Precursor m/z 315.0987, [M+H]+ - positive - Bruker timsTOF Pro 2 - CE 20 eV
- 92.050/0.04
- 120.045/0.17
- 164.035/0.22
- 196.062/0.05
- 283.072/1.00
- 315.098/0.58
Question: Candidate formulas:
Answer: C11H17F3N2O3S (+0.7 ppm), C9H12ClFN10 (-1.5 ppm), C10H16F2N2O7 (-3.6 ppm), C16H14N2O5 (+3.7 ppm), C13H15F5O3 (-8.6 ppm); 61 CHNOPSFCl formulas within 10 ppm
Question: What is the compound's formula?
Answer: C16H14N2O5
Question: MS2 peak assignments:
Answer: 283.072 C15H11N2O4+; 164.035 C8H6NO3+; 120.045 C7H6NO+
Question: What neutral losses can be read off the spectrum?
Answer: CH4O (methanol) to 283.072
Question: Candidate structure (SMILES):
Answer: O(C)C(=O)c1cc2c(cc1NC(=O)Cc1cccnc1)OCO2
